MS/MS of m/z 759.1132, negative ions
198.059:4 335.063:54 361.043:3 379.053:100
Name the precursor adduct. [2M-H]-. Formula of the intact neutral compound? C17H17ClN2O4S. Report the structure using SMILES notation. O=C(O)CN(C(=O)c1csc(-c2ccc(Cl)cc2)n1)C1CCOCC1. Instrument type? Bruker timsTOF Pro 2. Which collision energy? 40 eV. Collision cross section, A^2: 259.6.
